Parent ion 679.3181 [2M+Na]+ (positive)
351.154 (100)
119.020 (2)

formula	C16H20N6O2
precursor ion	C32H40N12NaO4+
instrument	Bruker timsTOF Pro 2
collision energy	40 eV
ccs	263.7
